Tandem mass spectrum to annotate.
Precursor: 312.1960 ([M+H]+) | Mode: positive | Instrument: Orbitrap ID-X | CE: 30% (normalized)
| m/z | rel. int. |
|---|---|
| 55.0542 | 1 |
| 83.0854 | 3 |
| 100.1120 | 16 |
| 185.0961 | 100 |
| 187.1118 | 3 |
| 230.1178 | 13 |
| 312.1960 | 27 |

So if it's [M+H]+, the molecule itself is 312.1960 - 1.0073 = 311.1887 Da.
11 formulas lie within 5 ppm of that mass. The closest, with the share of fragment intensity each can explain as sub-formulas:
C11H27FN5O2P +0.3 ppm, 100%
C12H27ClFN5O -0.3 ppm, 97%
C20H25NO2 +0.6 ppm, 100%
C10H23F2N7O2 +1.9 ppm, 90%
Tied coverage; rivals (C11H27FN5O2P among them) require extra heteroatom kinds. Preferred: C20H25NO2, +0.6 ppm, RDBE 9.
Interpreting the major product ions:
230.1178 C14H16NO2+, loss of C6H10
187.1118 C13H15O+, loss of C7H11NO
185.0961 C13H13O+, loss of C7H13NO
100.1120 C6H14N+, loss of C14H12O2
The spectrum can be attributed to N-cyclohexyl-2-(6-methoxy-2-naphthyl)propanamide, C20H25NO2, COc1ccc2cc(C(C)C(=O)NC3CCCCC3)ccc2c1.
